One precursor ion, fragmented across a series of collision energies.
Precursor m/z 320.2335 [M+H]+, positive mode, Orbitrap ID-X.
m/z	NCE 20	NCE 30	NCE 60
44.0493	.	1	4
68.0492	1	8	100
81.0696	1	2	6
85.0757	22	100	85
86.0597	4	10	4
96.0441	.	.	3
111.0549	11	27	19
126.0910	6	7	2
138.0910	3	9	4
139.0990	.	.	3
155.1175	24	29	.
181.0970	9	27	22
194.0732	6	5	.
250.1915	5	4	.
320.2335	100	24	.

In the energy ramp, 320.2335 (C18H30N3O2+) starts as the base peak and 68.0492 (C4H6N+) ends as it.
- Assign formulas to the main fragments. 181.0970 C9H13N2O2+; 155.1175 C8H15N2O+; 111.0549 C5H7N2O+; 85.0757 C4H9N2+; 68.0492 C4H6N+
- What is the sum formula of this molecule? C18H29N3O2
- Structure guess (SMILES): C1CCCCC1C1CC1NC(=O)NCc1oc(CCC)nc1C
